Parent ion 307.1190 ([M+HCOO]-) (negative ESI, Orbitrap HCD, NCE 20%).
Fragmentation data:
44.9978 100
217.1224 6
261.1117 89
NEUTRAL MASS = 262.1205
PRECURSOR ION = C16H19O6-
FRAGMENTS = 217.1224 C14H17O2-, 44.9978 CHO2-
FORMULA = C15H18O4
RDBE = 7
NP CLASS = Terpenoids; Sesquiterpenoids
NAME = 8-hydroxy-5,8a-dimethyl-3-methylidene-3a,4,4a,8,9,9a-hexahydrobenzo[f][1]benzofuran-2,7-dione
SMILES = C=C1C(=O)OC2CC3(C)C(O)C(=O)C=C(C)C3CC12
